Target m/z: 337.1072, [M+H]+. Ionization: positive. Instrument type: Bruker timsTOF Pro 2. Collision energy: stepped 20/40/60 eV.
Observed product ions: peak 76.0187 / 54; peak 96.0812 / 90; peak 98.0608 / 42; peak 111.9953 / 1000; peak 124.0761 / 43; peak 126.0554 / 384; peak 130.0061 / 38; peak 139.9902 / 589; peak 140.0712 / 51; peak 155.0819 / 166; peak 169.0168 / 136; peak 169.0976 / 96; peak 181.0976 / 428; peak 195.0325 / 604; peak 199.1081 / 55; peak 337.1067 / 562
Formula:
C15H17ClN4O3
Putative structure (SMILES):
CNC(=O)C1CC(=O)N(C2CN(C(=O)c3ccc(Cl)cn3)C2)C1
